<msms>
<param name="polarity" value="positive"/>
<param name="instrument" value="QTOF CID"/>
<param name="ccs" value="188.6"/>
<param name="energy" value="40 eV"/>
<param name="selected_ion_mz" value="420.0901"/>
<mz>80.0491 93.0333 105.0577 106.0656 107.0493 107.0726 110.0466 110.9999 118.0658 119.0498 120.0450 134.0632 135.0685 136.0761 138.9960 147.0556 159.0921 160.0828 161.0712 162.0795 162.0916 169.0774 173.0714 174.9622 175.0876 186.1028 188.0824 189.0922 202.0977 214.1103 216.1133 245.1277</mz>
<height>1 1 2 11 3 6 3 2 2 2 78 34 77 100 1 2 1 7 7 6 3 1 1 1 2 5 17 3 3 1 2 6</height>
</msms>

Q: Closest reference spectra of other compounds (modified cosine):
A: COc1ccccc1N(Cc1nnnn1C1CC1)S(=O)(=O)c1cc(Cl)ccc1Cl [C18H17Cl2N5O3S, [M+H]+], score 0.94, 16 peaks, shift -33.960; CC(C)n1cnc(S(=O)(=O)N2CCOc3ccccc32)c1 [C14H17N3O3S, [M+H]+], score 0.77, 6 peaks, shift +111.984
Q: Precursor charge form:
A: [M+H]+
Q: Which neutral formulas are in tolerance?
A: C18H18ClN5O3S (+2.2 ppm), C11H14F5N7O3S (+7.0 ppm), C16H23Cl2F3NO2P (+7.8 ppm); 228 CHNOPSFCl formulas within 10 ppm
Q: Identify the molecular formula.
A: C18H18ClN5O3S
Q: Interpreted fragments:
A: 136.0761 C8H10NO+, 120.0450 C7H6NO+, 106.0656 C7H8N+
Q: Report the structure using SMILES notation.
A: COc1ccccc1N(Cc1nnnn1C1CC1)S(=O)(=O)c1cccc(Cl)c1
